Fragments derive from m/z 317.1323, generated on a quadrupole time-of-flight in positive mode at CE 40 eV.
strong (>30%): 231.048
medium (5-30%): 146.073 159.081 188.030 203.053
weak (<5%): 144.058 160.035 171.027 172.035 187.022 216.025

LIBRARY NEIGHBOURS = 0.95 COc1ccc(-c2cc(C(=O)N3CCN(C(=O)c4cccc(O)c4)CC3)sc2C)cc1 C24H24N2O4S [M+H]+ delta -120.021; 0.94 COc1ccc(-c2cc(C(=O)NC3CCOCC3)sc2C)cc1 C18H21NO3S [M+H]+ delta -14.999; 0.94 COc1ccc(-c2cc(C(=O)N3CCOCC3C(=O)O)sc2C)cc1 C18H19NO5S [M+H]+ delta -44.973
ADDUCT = [M+H]+
NEUTRAL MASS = 316.1245
FORMULA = C17H20N2O2S
PRECURSOR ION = C17H21N2O2S+
FRAGMENTS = 231.048 C13H11O2S+; 216.025 C12H8O2S+; 203.053 C12H11OS+; 188.030 C11H8OS+; 172.035 C11H8S+
RDBE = 9
SMILES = COc1ccc(-c2cc(C(=O)N3CCC(N)C3)sc2C)cc1
